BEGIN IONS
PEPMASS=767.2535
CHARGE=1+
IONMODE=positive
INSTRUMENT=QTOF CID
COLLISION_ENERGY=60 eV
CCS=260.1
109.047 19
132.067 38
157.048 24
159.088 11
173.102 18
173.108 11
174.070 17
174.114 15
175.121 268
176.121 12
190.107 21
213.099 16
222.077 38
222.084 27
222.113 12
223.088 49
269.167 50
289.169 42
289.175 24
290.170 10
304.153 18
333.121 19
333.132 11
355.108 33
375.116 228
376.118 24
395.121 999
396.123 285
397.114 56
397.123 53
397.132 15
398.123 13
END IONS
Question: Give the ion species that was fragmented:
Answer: [2M+Na]+
Question: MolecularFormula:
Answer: C17H22F2N2O3S
Question: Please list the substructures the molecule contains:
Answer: sulfone; benzene ring; imidazole
Question: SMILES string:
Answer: CCCCn1c(S(=O)(=O)Cc2ccccc2OC(F)F)nc(C)c1C
Question: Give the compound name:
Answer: 1-butyl-2-{[2-(difluoromethoxy)phenyl]methanesulfonyl}-4,5-dimethyl-1H-imidazole
